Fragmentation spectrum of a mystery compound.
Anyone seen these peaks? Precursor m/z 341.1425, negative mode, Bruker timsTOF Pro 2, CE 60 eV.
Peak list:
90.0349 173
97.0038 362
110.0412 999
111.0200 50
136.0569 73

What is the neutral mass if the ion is [M-H]-? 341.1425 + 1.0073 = 342.1498 Da.
55 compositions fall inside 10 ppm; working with C18H19FN4O2 (+1.7 ppm; RDBE 11).
Working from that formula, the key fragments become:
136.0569 C8H7FN-, loss of C10H11N3O2
111.0200 C4H3N2O2-, loss of C14H15FN2
110.0412 C6H5FN-, loss of C12H13N3O2
97.0038 C3HN2O2-, loss of C15H17FN2
90.0349 C6H4N-, loss of C12H14FN3O2
Rough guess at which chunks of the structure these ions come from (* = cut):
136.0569 *CCN(*)c1cccc(F)c1
110.0412 *N(*)c1cccc(F)c1
90.0349 *Cc1ccccn1
Pretty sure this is N(C(=O)NCc1ccccn1)C1CCCN(c2cccc(F)c2)C1=O - formula checks out as C18H19FN4O2.
